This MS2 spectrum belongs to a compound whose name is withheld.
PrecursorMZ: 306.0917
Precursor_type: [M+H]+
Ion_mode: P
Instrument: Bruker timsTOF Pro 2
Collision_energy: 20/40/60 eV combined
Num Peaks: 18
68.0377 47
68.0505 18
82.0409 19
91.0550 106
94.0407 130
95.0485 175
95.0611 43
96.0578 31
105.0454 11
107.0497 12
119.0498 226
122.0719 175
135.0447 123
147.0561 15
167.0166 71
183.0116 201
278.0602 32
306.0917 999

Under [M+H]+, neutral M equals 306.0917 - 1.0073 = 305.0844 Da.
Of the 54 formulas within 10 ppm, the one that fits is C14H15N3O3S (+3.3 ppm, RDBE 9).
Fragment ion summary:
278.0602 C12H12N3O3S+, loss of ethylene (C2H4)
183.0116 C8H7O3S+, loss of C6H9N3
167.0166 C8H7O2S+, loss of C6H9N3O
122.0719 C6H8N3+, loss of C8H8O3S
119.0498 C8H7O+, loss of C6H9N3O2S
95.0611 C5H7N2+, loss of C9H9NO3S
94.0407 C4H4N3+, loss of C10H12O3S
91.0550 C7H7+, loss of C7H9N3O3S; benzyl/tropylium
68.0377 C3H4N2+, loss of C11H12NO3S
Q: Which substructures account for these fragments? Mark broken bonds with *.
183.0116 *S(=O)(=O)c1ccc2c(c1)CCO2
122.0719 *Nc1cnn(C2CC2)c1
119.0498 *c1ccc2c(c1)CCO2
68.0377 *c1cnn(*)c1
The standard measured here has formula C14H15N3O3S and structure O=S(=O)(Nc1cnn(C2CC2)c1)c1ccc2c(c1)CCO2.
